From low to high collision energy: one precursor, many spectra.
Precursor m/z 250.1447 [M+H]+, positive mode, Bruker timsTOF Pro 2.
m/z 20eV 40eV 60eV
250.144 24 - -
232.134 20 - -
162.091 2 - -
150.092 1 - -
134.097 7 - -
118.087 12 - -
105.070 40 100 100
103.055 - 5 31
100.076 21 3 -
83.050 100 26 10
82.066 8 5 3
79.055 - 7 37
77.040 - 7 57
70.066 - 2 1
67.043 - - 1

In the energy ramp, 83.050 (C5H7O+) starts as the base peak and 105.070 (C8H9+) ends as it.
{"formula": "C14H19NO3", "smiles": "Cc1cccc(CC(=O)NCC2(O)CCOC2)c1"}
